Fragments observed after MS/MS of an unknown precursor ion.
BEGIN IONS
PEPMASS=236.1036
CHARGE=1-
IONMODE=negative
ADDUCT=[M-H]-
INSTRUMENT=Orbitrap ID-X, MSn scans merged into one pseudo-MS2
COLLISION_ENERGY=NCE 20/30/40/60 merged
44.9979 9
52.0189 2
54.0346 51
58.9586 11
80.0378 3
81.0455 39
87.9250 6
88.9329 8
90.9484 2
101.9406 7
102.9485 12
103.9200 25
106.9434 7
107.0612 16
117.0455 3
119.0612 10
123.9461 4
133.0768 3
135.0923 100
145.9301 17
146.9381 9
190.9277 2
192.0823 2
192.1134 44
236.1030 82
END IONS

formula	C11H15N3O3
smiles	C1CC(C(=O)O)C(c2ccnn2C)N(C)C1=O
